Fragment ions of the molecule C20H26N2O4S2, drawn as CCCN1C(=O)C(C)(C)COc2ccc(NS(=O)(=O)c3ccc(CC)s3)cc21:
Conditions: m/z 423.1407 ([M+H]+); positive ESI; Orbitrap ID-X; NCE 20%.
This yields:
205.097 = 0.29 | 248.152 = 1.00 | 353.099 = 0.12
